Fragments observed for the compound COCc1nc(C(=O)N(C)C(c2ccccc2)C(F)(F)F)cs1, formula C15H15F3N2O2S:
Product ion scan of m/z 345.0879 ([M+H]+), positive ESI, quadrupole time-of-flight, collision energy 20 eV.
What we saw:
(155.028 8)|(156.012 100)|(159.042 67)|(174.022 5)|(256.041 3)|(313.063 15)|(345.089 16)
